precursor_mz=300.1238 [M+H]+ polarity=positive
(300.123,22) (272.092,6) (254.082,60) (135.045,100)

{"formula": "C17H17NO4", "neutral_losses": "C2H4 (ethylene) to 272.092; C2H6O (ethanol) to 254.082", "diagnostic_ions": "135.045 = methylenedioxybenzyl or methoxybenzoyl", "smiles": "CCOC(=O)c1cccc(NC(=O)c2ccccc2OC)c1", "instrument": "Bruker timsTOF Pro 2", "collision_energy": "20 eV", "ccs": "174.4"}
